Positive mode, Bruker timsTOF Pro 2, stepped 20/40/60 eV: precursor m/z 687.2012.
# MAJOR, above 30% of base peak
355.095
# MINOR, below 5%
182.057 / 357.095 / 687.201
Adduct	[2M+Na]+
Formula	C14H16N6O2S
